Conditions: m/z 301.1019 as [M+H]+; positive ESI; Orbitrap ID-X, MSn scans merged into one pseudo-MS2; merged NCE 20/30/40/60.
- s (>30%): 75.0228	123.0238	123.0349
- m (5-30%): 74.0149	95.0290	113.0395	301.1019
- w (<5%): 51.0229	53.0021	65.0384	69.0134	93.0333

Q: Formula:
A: C13H17FN2O3S
Q: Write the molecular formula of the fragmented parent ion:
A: C13H18FN2O3S+
Q: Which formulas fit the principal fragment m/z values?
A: 123.0238 C7H4FO+, 95.0290 C6H4F+, 75.0228 C6H3+, 74.0149 C6H2+
Q: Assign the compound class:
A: Benzoic acids and derivatives
Q: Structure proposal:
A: CS(=O)(=O)N1CCCN(C(=O)c2ccccc2F)CC1
